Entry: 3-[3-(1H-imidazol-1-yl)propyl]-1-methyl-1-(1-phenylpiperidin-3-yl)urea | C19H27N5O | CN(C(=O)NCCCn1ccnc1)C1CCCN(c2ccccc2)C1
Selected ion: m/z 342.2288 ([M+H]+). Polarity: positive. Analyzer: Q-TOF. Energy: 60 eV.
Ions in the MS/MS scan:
160.113:100 158.097:53 145.089:6 144.081:7 143.073:4 132.081:71 130.066:26 124.113:4 118.066:26 117.058:6 106.066:13 104.050:56 91.054:5 77.039:25
Ion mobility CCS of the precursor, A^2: 178.0
